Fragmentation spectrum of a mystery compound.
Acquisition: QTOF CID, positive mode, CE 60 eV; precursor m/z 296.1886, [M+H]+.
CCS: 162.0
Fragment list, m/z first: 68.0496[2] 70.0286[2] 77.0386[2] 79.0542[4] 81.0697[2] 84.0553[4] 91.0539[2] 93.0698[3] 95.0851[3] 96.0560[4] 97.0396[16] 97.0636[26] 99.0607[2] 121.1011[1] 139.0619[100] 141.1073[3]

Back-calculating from [M+H]+, 296.1886 - 1.0073 yields a neutral mass of 295.1813 Da.
Within 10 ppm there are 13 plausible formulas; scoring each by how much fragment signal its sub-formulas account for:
C14H22FN5O +1.6 ppm, 100%
C14H30FNS2 +3.2 ppm, 57%
C12H27FN3O2P -4.0 ppm, 81%
C13H26FNO5 +6.2 ppm, 59%
Best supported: C14H22FN5O, mass error +1.6 ppm, RDBE 6.
Assigned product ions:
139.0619 C5H7N4O+, loss of C9H16FN
96.0560 C4H6N3+, loss of C10H17FN2O
93.0698 C7H9+, loss of C7H14FN5O
84.0553 C3H6N3+, loss of C11H17FN2O
79.0542 C6H7+, loss of C8H16FN5O
Here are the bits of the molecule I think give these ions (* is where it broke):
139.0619 *C(=O)NCc1cnnn1C
96.0560 *Cc1cnnn1C
84.0553 *c1cnnn1C
Identified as 3-(2-fluoroethyl)-N-[(1-methyl-1H-1,2,3-triazol-5-yl)methyl]-8-azabicyclo[3.2.1]octane-8-carboxamide (C14H22FN5O); SMILES: Cn1nncc1CNC(=O)N1C2CCC1CC(CCF)C2
